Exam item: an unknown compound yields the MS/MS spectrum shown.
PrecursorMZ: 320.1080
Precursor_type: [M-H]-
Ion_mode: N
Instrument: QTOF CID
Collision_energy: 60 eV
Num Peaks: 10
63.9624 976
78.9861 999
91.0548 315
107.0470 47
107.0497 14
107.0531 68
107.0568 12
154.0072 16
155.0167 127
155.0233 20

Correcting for [M-H]-, the parent compound comes out at 320.1080 + 1.0073 = 321.1153 Da.
Within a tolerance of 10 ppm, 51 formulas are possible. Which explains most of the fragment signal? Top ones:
C15H19N3O3S +1.8 ppm, 100%
C12H20FN3O4S -1.8 ppm, 99%
C13H24NO4PS -3.4 ppm, 98%
C9H20N7O2PS +5.0 ppm, 100%
Candidate C15H19N3O3S preferred (+1.8 ppm, RDBE 8); candidates such as C9H20N7O2PS achieve the same coverage only with more heteroatom kinds.
Sub-formulas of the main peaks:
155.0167 C7H7O2S-, loss of C8H11N3O
91.0548 C7H7-, loss of C8H11N3O3S
78.9861 CH3O2S-, loss of C14H15N3O
63.9624 O2S-, loss of C15H18N3O
Which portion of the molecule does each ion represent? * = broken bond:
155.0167 *S(=O)(=O)c1ccc(C)cc1
91.0548 *c1ccc(C)cc1
78.9861 *CS(*)(=O)=O
Answer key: 1-methyl-N-[1-(4-methylbenzenesulfonyl)propan-2-yl]-1H-pyrazole-5-carboxamide (C15H19N3O3S); SMILES Cc1ccc(S(=O)(=O)CC(C)NC(=O)c2ccnn2C)cc1
No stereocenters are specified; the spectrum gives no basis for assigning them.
